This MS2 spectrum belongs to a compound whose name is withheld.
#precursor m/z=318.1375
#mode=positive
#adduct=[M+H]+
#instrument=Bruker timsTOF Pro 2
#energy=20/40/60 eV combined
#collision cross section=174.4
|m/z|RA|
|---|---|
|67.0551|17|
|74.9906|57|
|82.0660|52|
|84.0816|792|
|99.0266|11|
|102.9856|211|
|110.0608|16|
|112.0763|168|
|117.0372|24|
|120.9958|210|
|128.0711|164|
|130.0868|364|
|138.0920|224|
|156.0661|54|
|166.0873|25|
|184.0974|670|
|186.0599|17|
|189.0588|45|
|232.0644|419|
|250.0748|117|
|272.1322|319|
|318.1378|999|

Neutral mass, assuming [M+H]+: 318.1375 - 1.0073 = 317.1302 Da.
Got 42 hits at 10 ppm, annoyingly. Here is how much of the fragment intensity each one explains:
C12H17F2N5O3 +0.9 ppm, 84%
C14H23NO5S +1.7 ppm, 100%
C8H24N5O4PS +4.9 ppm, 92%
C14H23NO5S is favoured by the fragmentation data (+1.7 ppm; RDBE 4).
Peak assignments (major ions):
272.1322 C13H22NO3S+, loss of formic acid (or H2O + CO) (CH2O2)
232.0644 C9H14NO4S+, loss of C5H10O
184.0974 C9H14NO3+, loss of C5H10O2S
130.0868 C6H12NO2+, loss of C8H12O3S
84.0816 C5H10N+, loss of C9H14O5S
Fragment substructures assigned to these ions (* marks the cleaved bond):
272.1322 *C1(C)CCN(C(=O)CCS(=O)(=O)C2CCCC2)C1
232.0644 *C(=O)C1(C)CCN(C(=O)CCS(*)(=O)=O)C1
184.0974 *CCC(=O)N1CCC(C)(C(=O)O)C1
130.0868 *N1CCC(C)(C(=O)O)C1
Pretty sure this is S(=O)(=O)(CCC(=O)N1CCC(C)(C(=O)O)C1)C1CCCC1 - formula checks out as C14H23NO5S.
